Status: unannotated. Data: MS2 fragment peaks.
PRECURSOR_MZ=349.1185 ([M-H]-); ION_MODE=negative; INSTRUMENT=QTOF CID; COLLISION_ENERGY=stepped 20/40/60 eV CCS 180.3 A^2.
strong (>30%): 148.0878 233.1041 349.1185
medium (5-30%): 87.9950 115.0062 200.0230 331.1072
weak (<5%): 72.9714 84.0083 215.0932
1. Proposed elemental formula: C15H19ClN6O2
2. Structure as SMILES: Cn1ncc(Cl)c1C(=O)NCC1CCC(c2nc(C3CC3)n[nH]2)O1
